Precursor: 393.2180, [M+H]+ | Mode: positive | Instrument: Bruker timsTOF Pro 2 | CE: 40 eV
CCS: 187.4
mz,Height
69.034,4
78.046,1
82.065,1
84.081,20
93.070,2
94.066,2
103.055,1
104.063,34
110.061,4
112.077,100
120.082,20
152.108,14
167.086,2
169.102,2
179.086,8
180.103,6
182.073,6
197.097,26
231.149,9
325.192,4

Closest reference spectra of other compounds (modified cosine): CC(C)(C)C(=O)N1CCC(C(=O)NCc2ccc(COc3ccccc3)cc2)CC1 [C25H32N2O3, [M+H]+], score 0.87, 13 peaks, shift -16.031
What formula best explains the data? C24H28N2O3
Degrees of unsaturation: 12
Substructures: amide; benzene ring; piperidine
Top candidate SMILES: O=C(NCc1ccc(COc2ccccc2)cc1)C1CCN(C(=O)C2CC2)CC1
Chemical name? 1-cyclopropanecarbonyl-N-{[4-(phenoxymethyl)phenyl]methyl}piperidine-4-carboxamide
